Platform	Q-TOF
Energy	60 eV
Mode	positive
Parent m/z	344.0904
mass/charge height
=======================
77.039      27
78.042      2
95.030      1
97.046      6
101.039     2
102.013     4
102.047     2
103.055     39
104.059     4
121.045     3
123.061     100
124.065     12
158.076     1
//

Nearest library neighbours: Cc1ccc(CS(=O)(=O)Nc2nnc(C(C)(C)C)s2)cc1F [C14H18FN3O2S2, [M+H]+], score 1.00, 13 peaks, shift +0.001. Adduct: [M+H]+. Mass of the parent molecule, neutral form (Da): 343.0824. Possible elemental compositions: C14H18FN3O2S2 (+2.0 ppm), C15H18ClNO6 (+2.5 ppm), C16H19ClFNO2S (+6.5 ppm); 86 CHNOPSFCl formulas within 10 ppm. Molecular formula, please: C14H18FN3O2S2. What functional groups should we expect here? sulfonamide, benzene ring, aryl fluoride. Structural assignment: Cc1ccc(CS(=O)(=O)Nc2nnc(C(C)(C)C)s2)c(F)c1.
